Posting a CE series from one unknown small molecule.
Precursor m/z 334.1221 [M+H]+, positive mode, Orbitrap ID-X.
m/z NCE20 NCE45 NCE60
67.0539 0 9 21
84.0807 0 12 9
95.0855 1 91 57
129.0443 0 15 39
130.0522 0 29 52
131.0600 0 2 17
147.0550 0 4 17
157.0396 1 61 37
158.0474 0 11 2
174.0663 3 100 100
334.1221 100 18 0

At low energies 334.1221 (C16H20N3O3S+) dominates the spectrum; 174.0663 (C9H8N3O+) does so at high energies.
fragments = 174.0663 C9H8N3O+, 158.0474 C9H6N2O+, 157.0396 C9H5N2O+, 131.0600 C8H7N2+, 130.0522 C8H6N2+, 129.0443 C8H5N2+, 95.0855 C7H11+, 84.0807 C5H10N+
formula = C16H19N3O3S
smiles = CC1(C)CC(NC(=O)c2ccnc3ccncc23)CCS1(=O)=O
